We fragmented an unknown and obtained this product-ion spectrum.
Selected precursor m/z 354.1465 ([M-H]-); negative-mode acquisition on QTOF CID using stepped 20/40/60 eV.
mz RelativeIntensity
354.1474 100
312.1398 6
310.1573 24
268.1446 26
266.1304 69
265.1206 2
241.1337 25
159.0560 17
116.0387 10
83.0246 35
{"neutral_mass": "355.1532", "precursor_ion": "C19H20N3O4-", "fragments": "310.1573 C18H20N3O2-; 268.1446 C16H18N3O-; 266.1304 C16H16N3O-; 159.0560 C9H7N2O-; 83.0246 C3H3N2O-", "neutral_losses": "CO2 (carbon dioxide) to 310.1573", "formula": "C19H21N3O4", "rdbe": "11", "groups": "carboxylic acid; amide; benzene ring; pyrrolidine", "smiles": "Cc1nc(-c2cccc(C(=O)N3C(C(=O)O)CC4CCCCC43)c2)no1"}
